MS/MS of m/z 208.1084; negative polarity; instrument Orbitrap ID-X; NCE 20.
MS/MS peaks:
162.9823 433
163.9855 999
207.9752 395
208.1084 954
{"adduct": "[M-H]-", "formula": "C10H15N3O2", "rdbe": "5"}
